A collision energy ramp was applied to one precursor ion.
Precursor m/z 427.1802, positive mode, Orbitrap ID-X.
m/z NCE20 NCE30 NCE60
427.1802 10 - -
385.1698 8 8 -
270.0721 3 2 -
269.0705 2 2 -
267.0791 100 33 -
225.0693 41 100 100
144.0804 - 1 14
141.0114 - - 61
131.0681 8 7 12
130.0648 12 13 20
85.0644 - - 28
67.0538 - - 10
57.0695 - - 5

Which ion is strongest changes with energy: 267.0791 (C12H15N2O3S+) at the low end, 225.0693 (C10H13N2O2S+) at the high end.
Anyone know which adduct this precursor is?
[M+H]+
MS2 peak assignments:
267.0791 C12H15N2O3S+, 225.0693 C10H13N2O2S+, 144.0804 C10H10N+, 141.0114 C5H5N2OS+, 130.0648 C9H8N+, 85.0644 C5H9O+
Give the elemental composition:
C22H26N4O3S
What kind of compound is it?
Indoles and derivatives / Indoles
Identify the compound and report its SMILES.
c1(C)nc(N(CC2CCCO2)C(C)=O)sc1C(=O)NCCc1c[nH]c2ccccc12
